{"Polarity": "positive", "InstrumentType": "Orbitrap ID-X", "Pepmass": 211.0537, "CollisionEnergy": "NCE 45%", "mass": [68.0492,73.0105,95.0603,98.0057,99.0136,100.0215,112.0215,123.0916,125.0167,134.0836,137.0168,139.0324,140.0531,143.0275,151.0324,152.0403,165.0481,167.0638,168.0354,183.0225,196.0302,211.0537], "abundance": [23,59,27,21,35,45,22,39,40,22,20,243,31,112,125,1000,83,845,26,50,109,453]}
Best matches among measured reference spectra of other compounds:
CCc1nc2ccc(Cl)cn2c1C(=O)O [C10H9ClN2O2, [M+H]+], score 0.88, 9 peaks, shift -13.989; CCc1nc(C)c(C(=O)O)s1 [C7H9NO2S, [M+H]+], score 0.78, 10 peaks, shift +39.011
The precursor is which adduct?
[M+H]+
Candidate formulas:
C9H10N2O2S (+0.6 ppm), C8H12ClFO3 (+2.5 ppm), C7H12FO4P (+3.3 ppm); 7 CHNOPSFCl formulas within 5 ppm
Predicted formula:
C9H10N2O2S
For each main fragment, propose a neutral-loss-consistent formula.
196.0302 C8H8N2O2S+, 183.0225 C7H7N2O2S+, 167.0638 C8H11N2S+, 165.0481 C8H9N2S+, 152.0403 C7H8N2S+, 151.0324 C7H7N2S+, 139.0324 C6H7N2S+, 125.0167 C5H5N2S+
Neutral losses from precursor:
CH3 (a methyl radical) to 196.0302, C2H4 (ethylene) to 183.0225, CO2 (carbon dioxide) to 167.0638, CH2O2 (formic acid (or H2O + CO)) to 165.0481
What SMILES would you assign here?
CCc1nc2sc(C)cn2c1C(=O)O
Which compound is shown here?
6-Ethyl-2-methylimidazo[2,1-b]thiazole-5-carboxylic acid
